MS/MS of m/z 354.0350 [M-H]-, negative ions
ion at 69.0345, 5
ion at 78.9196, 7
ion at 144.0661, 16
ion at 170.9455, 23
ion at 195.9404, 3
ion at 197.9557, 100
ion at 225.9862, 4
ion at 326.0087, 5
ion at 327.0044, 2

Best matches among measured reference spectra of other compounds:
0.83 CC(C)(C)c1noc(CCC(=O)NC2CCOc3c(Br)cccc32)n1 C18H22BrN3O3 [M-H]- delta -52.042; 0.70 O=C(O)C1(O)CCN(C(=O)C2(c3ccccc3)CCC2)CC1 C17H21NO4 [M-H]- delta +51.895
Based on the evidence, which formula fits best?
C15H18BrNO4
Precursor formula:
C15H17BrNO4-
Write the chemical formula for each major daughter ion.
197.9557 C7H5BrNO-, 170.9455 C6H4BrO-, 144.0661 C6H10NO3-, 78.9196 Br-, 69.0345 C4H5O-
Detected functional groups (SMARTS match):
amide; alcohol; benzene ring; aryl bromide
Top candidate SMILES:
C(=O)(NC1CCOc2c(Br)cccc21)C1(O)CCOCC1
Instrument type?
Bruker timsTOF Pro 2
Energy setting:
40 eV
CCS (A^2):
174.7
